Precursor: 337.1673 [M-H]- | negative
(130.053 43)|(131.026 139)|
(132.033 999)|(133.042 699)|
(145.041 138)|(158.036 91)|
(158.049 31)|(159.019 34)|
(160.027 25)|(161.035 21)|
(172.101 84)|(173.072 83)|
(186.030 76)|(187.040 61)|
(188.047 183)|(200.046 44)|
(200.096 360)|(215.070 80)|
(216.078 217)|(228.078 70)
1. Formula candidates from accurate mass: C19H22N4O2 (+0.9 ppm), C15H30O6S (-5.1 ppm), C15H28ClFN2O3 (-7.9 ppm), C16H32ClO3P (-9.4 ppm), C17H32Cl2O2 (-9.9 ppm); 39 CHNOPSFCl formulas within 10 ppm
2. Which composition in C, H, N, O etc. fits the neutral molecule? C19H22N4O2
3. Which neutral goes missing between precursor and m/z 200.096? C7H9N2O
4. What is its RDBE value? 11
5. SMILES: C(#N)CCN(C(=O)c1ccc2c(c1)[nH]c(=O)n2C1CCCC1)C1CC1
6. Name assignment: N-(2-cyanoethyl)-1-cyclopentyl-N-cyclopropyl-2-oxo-2,3-dihydro-1H-1,3-benzodiazole-5-carboxamide
7. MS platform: Bruker timsTOF Pro 2
8. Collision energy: 60 eV
9. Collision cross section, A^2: 190.8
